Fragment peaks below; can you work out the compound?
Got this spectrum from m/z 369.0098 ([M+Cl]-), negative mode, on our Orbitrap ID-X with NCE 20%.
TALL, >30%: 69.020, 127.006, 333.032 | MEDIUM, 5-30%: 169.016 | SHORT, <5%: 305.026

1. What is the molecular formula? C13H11ClN6OS
2. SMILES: O=C(CC(c1ccsc1)n1cnnn1)Nc1ccc(Cl)cn1
